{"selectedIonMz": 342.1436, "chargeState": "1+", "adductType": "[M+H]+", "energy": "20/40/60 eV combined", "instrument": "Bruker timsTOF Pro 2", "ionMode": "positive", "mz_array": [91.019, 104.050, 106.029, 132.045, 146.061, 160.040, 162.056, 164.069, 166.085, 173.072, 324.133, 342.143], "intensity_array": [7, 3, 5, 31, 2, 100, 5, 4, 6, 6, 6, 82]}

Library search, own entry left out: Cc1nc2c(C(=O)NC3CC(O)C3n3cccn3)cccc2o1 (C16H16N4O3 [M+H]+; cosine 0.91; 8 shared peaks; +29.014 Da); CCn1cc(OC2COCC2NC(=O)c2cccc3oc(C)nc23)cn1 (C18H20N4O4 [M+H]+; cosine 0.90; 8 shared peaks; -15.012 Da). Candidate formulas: C19H20FN3S (+0.4 ppm), C16H18F3N3O2 (+3.6 ppm), C14H29ClNO2PS (+5.3 ppm); 54 CHNOPSFCl formulas within 10 ppm. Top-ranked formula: C16H18F3N3O2. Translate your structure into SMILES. O=C(NCC1CCN(CC(F)(F)F)C1)c1cccc2oc(C)nc12. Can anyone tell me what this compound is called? 2-methyl-N-{[1-(2,2,2-trifluoroethyl)pyrrolidin-3-yl]methyl}-1,3-benzoxazole-4-carboxamide.
